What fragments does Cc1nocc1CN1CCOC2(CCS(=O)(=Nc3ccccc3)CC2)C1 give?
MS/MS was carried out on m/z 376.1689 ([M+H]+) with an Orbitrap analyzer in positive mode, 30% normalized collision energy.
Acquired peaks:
mz | I(rel)
---: | ---:
68.0494 | 17
92.0494 | 100
96.0444 | 42
108.0444 | 13
113.0419 | 12
172.0793 | 11
174.0949 | 10
186.0949 | 28
187.0868 | 12
267.1166 | 25
269.1323 | 23
284.1194 | 14
